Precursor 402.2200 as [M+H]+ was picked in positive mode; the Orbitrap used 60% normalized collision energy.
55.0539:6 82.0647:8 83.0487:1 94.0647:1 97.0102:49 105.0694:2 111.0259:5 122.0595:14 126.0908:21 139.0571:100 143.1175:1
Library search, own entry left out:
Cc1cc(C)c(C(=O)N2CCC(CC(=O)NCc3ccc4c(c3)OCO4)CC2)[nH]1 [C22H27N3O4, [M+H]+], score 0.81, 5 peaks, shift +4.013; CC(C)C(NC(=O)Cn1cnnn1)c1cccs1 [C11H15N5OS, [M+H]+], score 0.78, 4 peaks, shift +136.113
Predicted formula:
C22H31N3O2S
Determine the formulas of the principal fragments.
139.0571 C8H11S+, 126.0908 C7H12NO+, 97.0102 C5H5S+
Which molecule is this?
2-[1-(3,5-DIMETHYL-1H-PYRROLE-2-CARBONYL)PIPERIDIN-4-YL]-N-[2-METHYL-1-(THIOPHEN-2-YL)PROPYL]ACETAMIDE
Which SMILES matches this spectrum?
Cc1cc(C)c(C(=O)N2CCC(CC(=O)NC(c3cccs3)C(C)C)CC2)[nH]1
